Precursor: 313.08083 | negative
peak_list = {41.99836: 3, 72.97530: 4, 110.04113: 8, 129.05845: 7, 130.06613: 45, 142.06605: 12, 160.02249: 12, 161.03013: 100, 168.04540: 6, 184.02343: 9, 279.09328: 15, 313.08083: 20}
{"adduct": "[M-H]-", "formula": "C17H15FN2OS", "fragments": "161.03013 C9H7NS-, 160.02249 C9H6NS-, 130.06613 C9H8N-", "groups": "amide; thioether; benzene ring; indole; aryl fluoride", "smiles": "Cc1[nH]c2ccccc2c1SCC(=O)Nc1ccc(F)cc1", "instrument": "Orbitrap ID-X, MSn scans merged into one pseudo-MS2", "collision_energy": "NCE 20/30/40/60 merged"}
